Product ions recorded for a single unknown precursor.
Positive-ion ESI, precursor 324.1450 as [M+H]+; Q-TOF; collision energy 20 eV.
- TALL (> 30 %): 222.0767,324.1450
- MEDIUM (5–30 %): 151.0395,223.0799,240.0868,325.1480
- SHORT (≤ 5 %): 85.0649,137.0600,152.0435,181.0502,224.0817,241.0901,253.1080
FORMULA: C16H21NO6
NAME: (3-methyloxetan-3-yl)methyl 3-methoxy-4-[(methylcarbamoyl)methoxy]benzoate
SMILES: O1CC(C)(COC(=O)c2ccc(OCC(=O)NC)c(OC)c2)C1
